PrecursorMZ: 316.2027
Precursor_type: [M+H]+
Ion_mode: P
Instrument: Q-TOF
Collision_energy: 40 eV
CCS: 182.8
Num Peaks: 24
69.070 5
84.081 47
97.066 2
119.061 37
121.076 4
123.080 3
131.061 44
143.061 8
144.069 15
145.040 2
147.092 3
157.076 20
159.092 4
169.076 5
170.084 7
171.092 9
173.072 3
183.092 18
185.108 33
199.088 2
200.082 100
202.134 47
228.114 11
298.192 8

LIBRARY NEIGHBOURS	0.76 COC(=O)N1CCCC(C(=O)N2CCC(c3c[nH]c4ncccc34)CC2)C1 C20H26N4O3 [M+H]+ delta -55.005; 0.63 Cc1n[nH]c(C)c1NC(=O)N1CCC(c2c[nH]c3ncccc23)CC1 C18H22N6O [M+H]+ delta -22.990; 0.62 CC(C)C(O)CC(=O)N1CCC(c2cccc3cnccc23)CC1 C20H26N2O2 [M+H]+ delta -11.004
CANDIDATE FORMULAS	C13H28F3N3S (-0.6 ppm), C18H25N3O2 (+2.4 ppm), C17H30ClNO2 (-3.4 ppm), C13H23F2N7 (-9.1 ppm), C15H26F5N (-9.9 ppm); 18 CHNOPSFCl formulas within 10 ppm
FORMULA	C18H25N3O2
FRAGMENTS	202.134 C12H16N3+, 200.082 C11H10N3O+, 84.081 C5H10N+
SMILES	C(O)(CC(=O)N1CCC(c2c[nH]c3ncccc23)CC1)C(C)C
